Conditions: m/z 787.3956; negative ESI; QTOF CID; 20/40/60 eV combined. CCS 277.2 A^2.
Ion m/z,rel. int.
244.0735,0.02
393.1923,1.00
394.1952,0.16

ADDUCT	[2M-H]-
FORMULA	C22H26N4O3
FRAGMENTS	393.1923 C22H25N4O3-
SMILES	CCn1c(=O)[nH]c2cc(C(=O)NCC(N)c3ccc(C(C)C)cc3)ccc2c1=O
